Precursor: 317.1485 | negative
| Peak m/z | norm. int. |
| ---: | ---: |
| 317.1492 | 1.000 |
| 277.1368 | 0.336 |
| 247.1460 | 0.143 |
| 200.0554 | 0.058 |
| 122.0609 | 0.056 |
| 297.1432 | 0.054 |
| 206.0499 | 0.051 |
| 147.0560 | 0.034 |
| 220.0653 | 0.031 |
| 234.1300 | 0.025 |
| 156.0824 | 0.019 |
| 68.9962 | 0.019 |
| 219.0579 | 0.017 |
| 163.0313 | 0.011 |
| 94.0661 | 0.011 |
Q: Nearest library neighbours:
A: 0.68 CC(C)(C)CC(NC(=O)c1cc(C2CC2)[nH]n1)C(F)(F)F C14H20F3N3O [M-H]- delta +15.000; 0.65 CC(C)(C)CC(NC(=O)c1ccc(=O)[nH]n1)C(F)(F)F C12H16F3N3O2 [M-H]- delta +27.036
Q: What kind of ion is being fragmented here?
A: [M-H]-
Q: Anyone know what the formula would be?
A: C15H21F3N2O2
Q: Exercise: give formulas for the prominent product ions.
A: 297.1432 C15H19F2N2O2-, 277.1368 C15H18FN2O2-, 247.1460 C14H19N2O2-, 220.0653 C11H9FN2O2-, 206.0499 C10H7FN2O2-, 147.0560 C8H7N2O-, 122.0609 C7H8NO-
Q: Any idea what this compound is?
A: 6-ethyl-2-oxo-N-(1,1,1-trifluoro-4,4-dimethylpentan-2-yl)-1,2-dihydropyridine-4-carboxamide
Q: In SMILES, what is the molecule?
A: CCc1cc(C(=O)NC(CC(C)(C)C)C(F)(F)F)cc(=O)[nH]1
Q: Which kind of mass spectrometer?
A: Bruker timsTOF Pro 2
Q: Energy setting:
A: 20/40/60 eV combined
Q: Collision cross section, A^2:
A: 176.5
